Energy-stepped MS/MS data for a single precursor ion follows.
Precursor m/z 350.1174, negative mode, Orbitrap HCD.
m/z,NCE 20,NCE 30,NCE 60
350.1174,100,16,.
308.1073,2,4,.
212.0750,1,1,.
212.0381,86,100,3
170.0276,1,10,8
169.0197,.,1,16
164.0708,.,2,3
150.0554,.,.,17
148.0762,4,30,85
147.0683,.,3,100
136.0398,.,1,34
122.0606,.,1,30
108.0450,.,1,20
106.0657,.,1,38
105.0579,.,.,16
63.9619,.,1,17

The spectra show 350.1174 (C16H20N3O4S-) as the strongest signal at low energy, with 147.0683 (C9H9NO-) taking its place at high energy.
Adduct	[M-H]-
Fragments	212.0381 C9H10NO3S-, 169.0197 C7H7NO2S-, 148.0762 C9H10NO-, 147.0683 C9H9NO-, 122.0606 C7H8NO-, 108.0450 C6H6NO-, 106.0657 C7H8N-, 105.0579 C7H7N-
Formula	C16H21N3O4S
Smiles	CC(=O)Nc1cc(S(=O)(=O)N2CCN(C3CC3)C(=O)C2)ccc1C
